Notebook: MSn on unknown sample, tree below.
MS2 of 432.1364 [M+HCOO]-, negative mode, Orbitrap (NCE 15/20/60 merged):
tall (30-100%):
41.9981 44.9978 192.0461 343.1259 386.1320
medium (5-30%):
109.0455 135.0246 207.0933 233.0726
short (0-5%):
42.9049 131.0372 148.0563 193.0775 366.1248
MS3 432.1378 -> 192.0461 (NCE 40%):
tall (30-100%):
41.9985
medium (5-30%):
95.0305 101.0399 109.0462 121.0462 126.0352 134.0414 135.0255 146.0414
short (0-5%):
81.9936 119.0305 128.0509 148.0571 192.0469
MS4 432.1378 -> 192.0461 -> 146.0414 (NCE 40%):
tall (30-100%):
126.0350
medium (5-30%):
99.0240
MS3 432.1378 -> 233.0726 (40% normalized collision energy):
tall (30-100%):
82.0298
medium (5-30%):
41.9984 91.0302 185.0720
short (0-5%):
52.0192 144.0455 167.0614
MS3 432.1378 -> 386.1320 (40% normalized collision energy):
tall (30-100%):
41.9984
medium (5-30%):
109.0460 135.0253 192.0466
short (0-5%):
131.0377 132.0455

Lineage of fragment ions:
C21H20F2N3O5- -(C11H13FN2O3)-> C10H7FNO2- -(CH2O2)-> C9H5FN-
C21H20F2N3O5- -(C9H10FNO3)-> C12H10FN2O2-
C21H20F2N3O5- -(CH2O2)-> C20H18F2N3O3-
{"formula": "C20H19F2N3O3", "smiles": "O=C(Cc1cccc(F)c1)NCC(=O)N1CCNC(=O)C1c1ccccc1F"}
